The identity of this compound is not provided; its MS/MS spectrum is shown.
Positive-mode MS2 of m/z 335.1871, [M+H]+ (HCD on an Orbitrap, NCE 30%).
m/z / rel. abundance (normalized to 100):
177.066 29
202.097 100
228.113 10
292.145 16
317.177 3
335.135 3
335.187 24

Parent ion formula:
C20H23N4O+
Elemental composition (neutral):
C20H22N4O
Write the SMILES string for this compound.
Cc1ccc2nc(C(=O)N3CCN(c4ccccc4C)CC3)cn2c1
Identity:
1-{6-METHYLIMIDAZO[1,2-A]PYRIDINE-2-CARBONYL}-4-(2-METHYLPHENYL)PIPERAZINE
